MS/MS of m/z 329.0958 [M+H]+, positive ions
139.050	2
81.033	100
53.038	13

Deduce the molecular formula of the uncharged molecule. C17H16N2O3S. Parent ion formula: C17H17N2O3S+. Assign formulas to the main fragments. 81.033 C5H5O+, 53.038 C4H5+. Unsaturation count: 11. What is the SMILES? COc1cccc2sc(N(Cc3ccco3)C(=O)C3CC3)nc12. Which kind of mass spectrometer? Orbitrap ID-X. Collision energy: NCE 60%.
